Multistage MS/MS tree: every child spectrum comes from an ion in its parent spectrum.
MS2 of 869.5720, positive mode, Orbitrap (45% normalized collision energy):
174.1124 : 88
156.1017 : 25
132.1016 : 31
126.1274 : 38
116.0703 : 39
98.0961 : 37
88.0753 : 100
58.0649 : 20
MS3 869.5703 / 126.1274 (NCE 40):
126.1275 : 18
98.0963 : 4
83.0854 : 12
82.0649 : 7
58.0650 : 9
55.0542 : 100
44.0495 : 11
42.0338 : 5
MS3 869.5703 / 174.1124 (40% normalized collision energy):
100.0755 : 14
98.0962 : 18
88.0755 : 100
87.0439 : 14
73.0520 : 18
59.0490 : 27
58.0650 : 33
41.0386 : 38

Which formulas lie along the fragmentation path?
C46H81N2O13+, minus C38H65NO13 gives C8H16N+
C46H81N2O13+, minus C38H65NO10 gives C8H16NO3+
Which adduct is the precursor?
[M+H]+
Empirical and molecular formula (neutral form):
C46H80N2O13
Annotation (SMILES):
CCC1OC(=O)CC(O)C(C)C(OC2OC(C)C(O)C(N(C)C)C2O)C(CCN2CC(C)CC(C)C2)CC(C)C(=O)C=CC(C)=CC1COC1OC(C)C(O)C(OC)C1OC
What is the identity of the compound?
Tilmicosin
